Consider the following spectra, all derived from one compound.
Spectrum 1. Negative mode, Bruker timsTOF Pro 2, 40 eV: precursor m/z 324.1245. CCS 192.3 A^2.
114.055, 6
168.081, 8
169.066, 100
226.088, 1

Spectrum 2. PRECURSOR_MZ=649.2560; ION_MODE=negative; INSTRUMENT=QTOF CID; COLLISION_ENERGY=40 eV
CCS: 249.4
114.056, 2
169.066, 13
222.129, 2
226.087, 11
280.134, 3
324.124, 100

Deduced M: 325.1318 from 324.1245 as [M-H]-, 325.1316 from 649.2560 as [2M-H]-.
{"formula": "C19H19NO4", "fragments": "from the [M-H]- precursor, 169.066 C12H9O-, 114.055 C5H8NO2-", "smiles": "c1cccc(-c2ccccc2OCC(=O)N2CCC(C(=O)O)C2)c1", "name": "1-(2-{[1,1'-biphenyl]-2-yloxy}acetyl)pyrrolidine-3-carboxylic acid"}
